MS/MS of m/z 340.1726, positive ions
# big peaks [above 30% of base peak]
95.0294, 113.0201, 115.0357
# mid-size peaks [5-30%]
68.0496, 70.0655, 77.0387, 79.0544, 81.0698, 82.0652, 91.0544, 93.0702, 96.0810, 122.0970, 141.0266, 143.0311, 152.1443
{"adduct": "[M+H]+", "formula": "C18H23F2NO3", "fragments": "115.0357 C6H5F2+; 113.0201 C6H3F2+; 95.0294 C6H4F+", "smiles": "O=C(COc1cc(F)cc(F)c1)N1CCC(O)C(C2CCCC2)C1", "name": "rac-1-[(3R,4R)-3-cyclopentyl-4-hydroxypiperidin-1-yl]-2-(3,5-difluorophenoxy)ethan-1-one", "instrument": "Bruker timsTOF Pro 2", "collision_energy": "60 eV", "ccs": "180.9"}
